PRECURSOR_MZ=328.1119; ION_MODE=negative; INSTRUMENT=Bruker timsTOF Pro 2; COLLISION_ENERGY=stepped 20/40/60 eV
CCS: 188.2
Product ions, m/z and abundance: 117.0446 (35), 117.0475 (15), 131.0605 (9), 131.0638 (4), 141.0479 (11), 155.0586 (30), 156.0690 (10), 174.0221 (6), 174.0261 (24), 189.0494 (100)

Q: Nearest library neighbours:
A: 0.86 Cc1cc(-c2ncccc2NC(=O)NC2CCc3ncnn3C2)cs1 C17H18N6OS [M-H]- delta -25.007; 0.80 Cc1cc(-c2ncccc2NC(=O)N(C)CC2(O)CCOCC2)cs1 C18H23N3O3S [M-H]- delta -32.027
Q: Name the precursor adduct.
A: [M-H]-
Q: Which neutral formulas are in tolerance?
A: C12H20ClN7S (+0.7 ppm), C17H19N3O2S (-1.9 ppm), C14H17F6NO (-6.9 ppm), C12H16F5N3O2 (+8.8 ppm); 55 CHNOPSFCl formulas within 10 ppm
Q: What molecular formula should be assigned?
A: C17H19N3O2S
Q: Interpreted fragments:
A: 189.0494 C10H9N2S-, 174.0261 C9H6N2S-, 117.0446 C7H5N2-
Q: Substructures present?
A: alcohol; urea; pyridine; thiophene
Q: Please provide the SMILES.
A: Cc1cc(-c2ncccc2NC(=O)NC2C=CC(CO)C2)cs1
